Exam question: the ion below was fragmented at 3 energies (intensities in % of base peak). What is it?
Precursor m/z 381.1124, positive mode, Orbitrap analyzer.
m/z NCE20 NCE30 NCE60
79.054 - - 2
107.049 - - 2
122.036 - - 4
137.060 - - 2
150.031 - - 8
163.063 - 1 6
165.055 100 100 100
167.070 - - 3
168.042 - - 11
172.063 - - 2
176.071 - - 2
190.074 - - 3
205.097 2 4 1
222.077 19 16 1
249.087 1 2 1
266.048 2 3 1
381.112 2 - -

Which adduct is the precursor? [M+H]+. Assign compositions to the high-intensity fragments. 222.077 C11H12NO4+, 165.055 C9H9O3+. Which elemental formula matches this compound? C17H20N2O6S. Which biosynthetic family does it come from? Amino acids and Peptides; β-lactams. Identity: methicillin. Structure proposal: COc1cccc(OC)c1C(=O)NC1C(=O)N2C1SC(C)(C)C2C(=O)O.
